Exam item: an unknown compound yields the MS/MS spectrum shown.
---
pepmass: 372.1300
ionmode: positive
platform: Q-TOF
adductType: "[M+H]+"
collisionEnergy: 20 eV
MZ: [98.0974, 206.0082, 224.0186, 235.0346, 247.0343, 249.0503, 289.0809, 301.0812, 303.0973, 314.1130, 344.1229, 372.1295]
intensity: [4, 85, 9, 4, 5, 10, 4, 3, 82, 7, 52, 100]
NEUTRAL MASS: 371.1216
PRECURSOR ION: C18H19FN5OS+
FRAGMENTS: 303.0973 C16H16FN2OS+, 289.0809 C15H14FN2OS+, 249.0503 C12H10FN2OS+, 247.0343 C12H8FN2OS+, 235.0346 C11H8FN2OS+, 224.0186 C13H6NOS+, 206.0082 C10H5FNOS+, 98.0974 C6H12N+
FORMULA: C18H18FN5OS
RDBE: 12
GROUPS: amide; benzene ring; piperidine; thiazole; aryl fluoride
SMILES: c1cn(CC2CCCN(C(=O)c3csc(-c4ccccc4F)n3)C2)nn1
NAME: 1-[2-(2-fluorophenyl)-1,3-thiazole-4-carbonyl]-3-[(1H-1,2,3-triazol-1-yl)methyl]piperidine
